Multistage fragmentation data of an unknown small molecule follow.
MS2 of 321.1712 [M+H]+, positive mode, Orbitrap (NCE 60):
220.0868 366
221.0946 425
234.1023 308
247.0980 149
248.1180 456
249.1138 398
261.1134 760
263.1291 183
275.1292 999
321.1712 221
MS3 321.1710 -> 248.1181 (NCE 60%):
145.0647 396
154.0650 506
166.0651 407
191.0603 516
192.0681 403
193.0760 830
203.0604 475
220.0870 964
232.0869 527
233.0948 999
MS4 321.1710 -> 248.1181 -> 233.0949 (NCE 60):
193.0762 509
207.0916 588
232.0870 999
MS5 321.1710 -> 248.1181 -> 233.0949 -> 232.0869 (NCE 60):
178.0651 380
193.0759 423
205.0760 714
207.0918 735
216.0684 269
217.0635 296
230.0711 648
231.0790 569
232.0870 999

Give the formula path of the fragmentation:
C19H21N4O+ -(C3H7NO)-> C16H14N3+ -(CH3)-> C15H11N3+ -(H)-> C15H10N3+
formula	C19H20N4O
smiles	CNc1ccc(-c2nc(N3CCOCC3)cc3ccccc23)cn1
